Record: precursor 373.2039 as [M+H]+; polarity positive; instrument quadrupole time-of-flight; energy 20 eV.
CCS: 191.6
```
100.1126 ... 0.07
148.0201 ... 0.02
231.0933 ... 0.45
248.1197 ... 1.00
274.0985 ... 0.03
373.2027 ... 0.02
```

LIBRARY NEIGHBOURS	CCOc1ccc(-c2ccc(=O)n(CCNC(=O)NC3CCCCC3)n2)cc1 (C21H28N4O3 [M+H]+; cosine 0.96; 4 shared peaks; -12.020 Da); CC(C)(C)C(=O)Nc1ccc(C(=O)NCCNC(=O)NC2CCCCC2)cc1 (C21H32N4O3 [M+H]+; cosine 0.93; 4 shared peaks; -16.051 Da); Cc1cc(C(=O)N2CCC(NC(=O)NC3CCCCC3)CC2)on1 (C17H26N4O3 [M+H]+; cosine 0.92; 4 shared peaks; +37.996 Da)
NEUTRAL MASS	372.1962
FORMULA	C20H25FN4O2
FRAGMENTS	274.0985 C14H13FN3O2+; 248.1197 C13H15FN3O+; 231.0933 C13H12FN2O+; 100.1126 C6H14N+
GROUPS	amide; nitrile; urea; benzene ring; piperidine; aryl fluoride
NAME	3-[1-(3-cyano-4-fluorobenzoyl)piperidin-4-yl]-1-cyclohexylurea
SMILES	N#Cc1cc(C(=O)N2CCC(NC(=O)NC3CCCCC3)CC2)ccc1F
